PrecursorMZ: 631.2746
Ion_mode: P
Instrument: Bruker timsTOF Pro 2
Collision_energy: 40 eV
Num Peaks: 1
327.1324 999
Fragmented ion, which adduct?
[2M+Na]+
Monoisotopic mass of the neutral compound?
304.1423
Deduce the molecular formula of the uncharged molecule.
C16H20N2O4
What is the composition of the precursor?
C32H40N4NaO8+
Main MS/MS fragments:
327.1324 C16H20N2NaO4+
